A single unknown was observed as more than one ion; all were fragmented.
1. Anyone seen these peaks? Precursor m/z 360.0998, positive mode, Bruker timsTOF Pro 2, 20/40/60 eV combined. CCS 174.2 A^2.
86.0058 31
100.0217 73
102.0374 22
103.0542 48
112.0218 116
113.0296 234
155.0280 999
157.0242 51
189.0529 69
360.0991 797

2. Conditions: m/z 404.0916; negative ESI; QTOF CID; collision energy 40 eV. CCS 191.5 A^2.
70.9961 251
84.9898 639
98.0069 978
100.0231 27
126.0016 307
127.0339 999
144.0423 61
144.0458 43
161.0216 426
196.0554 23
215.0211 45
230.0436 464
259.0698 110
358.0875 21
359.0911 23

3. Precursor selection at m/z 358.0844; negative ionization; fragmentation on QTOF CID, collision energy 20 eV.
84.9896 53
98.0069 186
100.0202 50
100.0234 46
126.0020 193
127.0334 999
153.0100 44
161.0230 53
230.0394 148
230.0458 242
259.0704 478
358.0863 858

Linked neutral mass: 359.0925 from 360.0998 as [M+H]+, 359.0934 from 404.0916 as [M+HCOO]-, 359.0917 from 358.0844 as [M-H]-
formula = C15H16F3N3O2S
fragments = from the [M-H]- precursor, 259.0704 C11H10F3N2O2-, 161.0230 C7H4F3O-, 127.0334 C5H7N2S-, 126.0020 C5H4NOS-, 98.0069 C4H4NS-
smiles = C(F)(F)(F)Oc1ccc(C(C)NC(=O)NCc2scnc2C)cc1
name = 3-[(4-methyl-1,3-thiazol-5-yl)methyl]-1-[(1S)-1-[4-(trifluoromethoxy)phenyl]ethyl]urea
